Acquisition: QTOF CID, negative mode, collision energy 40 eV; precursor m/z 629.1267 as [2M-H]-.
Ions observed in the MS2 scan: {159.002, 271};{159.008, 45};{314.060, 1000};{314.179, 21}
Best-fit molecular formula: C14H15ClFNO4. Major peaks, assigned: 314.060 C14H14ClFNO4-; 159.002 C7H5ClFO-. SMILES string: COc1cc(F)c(C(=O)N2CCCC(C(=O)O)C2)c(Cl)c1. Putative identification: (3S)-1-(2-chloro-6-fluoro-4-methoxybenzoyl)piperidine-3-carboxylic acid.
